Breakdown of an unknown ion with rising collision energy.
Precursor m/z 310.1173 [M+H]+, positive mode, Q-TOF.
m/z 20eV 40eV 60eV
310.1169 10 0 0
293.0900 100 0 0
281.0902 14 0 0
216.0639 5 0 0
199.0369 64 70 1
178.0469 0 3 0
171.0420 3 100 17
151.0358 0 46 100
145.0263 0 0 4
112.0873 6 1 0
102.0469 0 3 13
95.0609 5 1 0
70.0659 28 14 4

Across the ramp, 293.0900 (C15H12F3N2O+) is the base peak at the low end and 151.0358 (C9H5F2+) at the high end.
- Identify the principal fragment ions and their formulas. 293.0900 C15H12F3N2O+; 281.0902 C14H12F3N2O+; 171.0420 C9H6F3+; 151.0358 C9H5F2+; 70.0659 C4H8N+
- Which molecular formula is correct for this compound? C15H14F3N3O
- Identify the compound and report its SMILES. NC1(c2noc(C=Cc3ccc(C(F)(F)F)cc3)n2)CCC1
